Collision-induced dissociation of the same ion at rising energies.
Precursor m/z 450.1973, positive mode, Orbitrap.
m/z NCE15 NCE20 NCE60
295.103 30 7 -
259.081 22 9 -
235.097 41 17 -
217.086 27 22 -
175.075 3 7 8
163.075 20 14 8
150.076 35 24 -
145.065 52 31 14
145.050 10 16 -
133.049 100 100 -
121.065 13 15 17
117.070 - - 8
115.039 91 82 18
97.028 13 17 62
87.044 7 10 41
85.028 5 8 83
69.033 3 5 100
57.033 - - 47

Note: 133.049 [C5H9O4+] is the top peak at low CE, replaced by 69.033 [C4H5O+] once the energy is high.
ADDUCT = [M+NH4]+
FORMULA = C19H28O11
NP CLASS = Shikimates and Phenylpropanoids; Phenylethanoids (C6-C2); Phenylethanoids
SMILES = C1(O)C(O)C(CO)OC(OCCc2ccc(O)cc2)C1OC1OCC(O)(CO)C1O
NAME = Darendoside A
REPORTED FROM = Scutellaria orientalis, Ajuga decumbens
